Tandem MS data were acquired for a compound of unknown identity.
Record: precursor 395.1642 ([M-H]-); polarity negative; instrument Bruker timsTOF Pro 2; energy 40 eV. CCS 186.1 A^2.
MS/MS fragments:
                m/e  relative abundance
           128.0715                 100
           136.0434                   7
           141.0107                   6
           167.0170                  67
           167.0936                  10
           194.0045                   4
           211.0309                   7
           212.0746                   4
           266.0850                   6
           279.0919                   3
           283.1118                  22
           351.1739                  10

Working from [M-H]-: M = 395.1642 + 1.0073 = 396.1715 Da.
Taking C19H28N2O5S from the 112 candidates at 10 ppm (-1.1 ppm error, RDBE 7).
Sub-formulas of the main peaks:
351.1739 C18H27N2O3S-, loss of carbon dioxide (CO2)
283.1118 C13H19N2O3S-, loss of C6H8O2
266.0850 C13H16NO3S-, loss of C6H11NO2
212.0746 C10H14NO2S-, loss of C9H13NO3
194.0045 C9H6O3S-, loss of C10H21N2O2
167.0170 C8H7O2S-, loss of C11H20N2O3
136.0434 C4H10NO2S-, loss of C15H17NO3
128.0715 C6H10NO2-, loss of C13H17NO3S
Rough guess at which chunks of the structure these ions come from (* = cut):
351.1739 *C1(C)CCN(C(=O)CCc2ccc(S(=O)(=O)N(CC)CC)cc2)C1
283.1118 *N(*)C(=O)CCc1ccc(S(=O)(=O)N(CC)CC)cc1
266.0850 *C(=O)CCc1ccc(S(=O)(=O)N(CC)CC)cc1
212.0746 *c1ccc(S(=O)(=O)N(CC)CC)cc1
The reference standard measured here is 1-{3-[4-(diethylsulfamoyl)phenyl]propanoyl}-3-methylpyrrolidine-3-carboxylic acid, C19H28N2O5S, C(=O)(CCc1ccc(S(=O)(=O)N(CC)CC)cc1)N1CCC(C)(C(=O)O)C1.
